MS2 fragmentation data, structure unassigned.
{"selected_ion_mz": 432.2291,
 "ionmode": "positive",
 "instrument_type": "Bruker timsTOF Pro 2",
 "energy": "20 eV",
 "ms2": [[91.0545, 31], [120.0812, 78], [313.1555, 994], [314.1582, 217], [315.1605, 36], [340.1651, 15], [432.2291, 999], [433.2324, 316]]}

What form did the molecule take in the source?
[M+H]+
Molecular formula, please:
C26H29N3O3
SMILES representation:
CCCOc1ccc(C=Cc2nc3c(c(=O)[nH]2)CN(Cc2ccccc2)CC3)cc1OC
